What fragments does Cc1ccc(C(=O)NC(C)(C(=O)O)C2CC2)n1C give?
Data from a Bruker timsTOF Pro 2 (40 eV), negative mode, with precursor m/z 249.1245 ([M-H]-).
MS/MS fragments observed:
Major (> 30 %): 94.067 | Moderate (5–30 %): 111.044; 137.072 | Minor (≤ 5 %): 80.052
Ion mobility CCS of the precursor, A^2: 164.4
